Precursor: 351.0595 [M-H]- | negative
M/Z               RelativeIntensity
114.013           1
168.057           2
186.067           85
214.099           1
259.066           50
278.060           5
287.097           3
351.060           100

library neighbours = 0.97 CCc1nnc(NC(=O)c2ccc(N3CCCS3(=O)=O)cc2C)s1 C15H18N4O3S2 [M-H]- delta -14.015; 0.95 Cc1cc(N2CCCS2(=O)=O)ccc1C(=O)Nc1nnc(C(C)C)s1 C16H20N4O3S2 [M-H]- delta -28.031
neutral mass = 352.0664
formula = C14H16N4O3S2
fragments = 259.066 C12H11N4OS-
smiles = Cc1nnc(NC(=O)c2ccc(N3CCCS3(=O)=O)cc2C)s1
instrument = Bruker timsTOF Pro 2
collision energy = stepped 20/40/60 eV
ccs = 189.3
